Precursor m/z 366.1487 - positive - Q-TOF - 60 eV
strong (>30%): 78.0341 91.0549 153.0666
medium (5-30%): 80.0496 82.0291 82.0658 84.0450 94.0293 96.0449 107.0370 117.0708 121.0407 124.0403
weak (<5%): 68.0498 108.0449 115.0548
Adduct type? [M+H]+. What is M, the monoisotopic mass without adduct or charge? 365.1409. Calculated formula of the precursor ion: C17H24N3O4S+. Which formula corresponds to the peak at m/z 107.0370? C6H5NO+. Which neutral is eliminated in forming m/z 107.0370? C11H19N2O3S. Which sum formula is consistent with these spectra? C17H23N3O4S. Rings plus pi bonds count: 8. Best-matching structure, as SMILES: C(=O)(NC)c1cc(S(=O)(=O)N(C)CC(O)Cc2ccccc2)cn1C.
